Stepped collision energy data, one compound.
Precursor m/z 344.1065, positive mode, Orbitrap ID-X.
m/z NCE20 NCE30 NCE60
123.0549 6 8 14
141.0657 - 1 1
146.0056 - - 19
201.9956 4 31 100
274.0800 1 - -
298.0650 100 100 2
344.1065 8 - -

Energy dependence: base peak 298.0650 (C15H12N3O2S+) at low CE -> 201.9956 (C10H4NO2S+) at high CE.
adduct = [M+H]+
fragments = 298.0650 C15H12N3O2S+, 201.9956 C10H4NO2S+, 146.0056 C8H4NS+, 123.0549 C6H7N2O+
formula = C17H17N3O3S
smiles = CCOC(=O)c1c(NC(=O)c2c(C)cnn2C)sc2ccccc12
